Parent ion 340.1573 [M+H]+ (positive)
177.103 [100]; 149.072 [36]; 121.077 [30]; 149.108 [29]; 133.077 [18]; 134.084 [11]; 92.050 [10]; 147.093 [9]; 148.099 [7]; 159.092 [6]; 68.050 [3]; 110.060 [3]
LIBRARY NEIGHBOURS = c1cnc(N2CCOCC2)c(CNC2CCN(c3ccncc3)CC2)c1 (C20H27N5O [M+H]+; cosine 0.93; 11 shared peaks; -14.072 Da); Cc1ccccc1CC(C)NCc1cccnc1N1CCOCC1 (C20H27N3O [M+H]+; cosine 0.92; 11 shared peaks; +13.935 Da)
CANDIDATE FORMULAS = C18H18FN5O (+1.4 ppm), C11H26N5O3PS (+1.8 ppm), C10H19F6N5O (+1.9 ppm), C12H23ClFN5O3 (+7.9 ppm), C9H22ClN9O3 (-10.0 ppm); 43 CHNOPSFCl formulas within 10 ppm
FORMULA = C18H18FN5O
SMILES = c1(F)cccc2c(NCc3cccnc3N3CCOCC3)ncnc12
INSTRUMENT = Bruker timsTOF Pro 2
COLLISION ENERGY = 40 eV
CCS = 176.2
